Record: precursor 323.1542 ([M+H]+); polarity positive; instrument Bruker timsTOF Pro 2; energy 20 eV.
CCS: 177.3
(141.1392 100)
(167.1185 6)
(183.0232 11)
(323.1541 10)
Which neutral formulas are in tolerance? C16H28Cl2O2 (+0.9 ppm), C15H22N4O2S (+1.8 ppm), C17H23ClN2O2 (+6.6 ppm); 37 CHNOPSFCl formulas within 10 ppm
What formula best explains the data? C15H22N4O2S
Anyone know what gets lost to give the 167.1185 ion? C6H8N2OS
Please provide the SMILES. c12sc(NC(=O)N3CCC4CCC(C3)N4C)nc1CCOC2
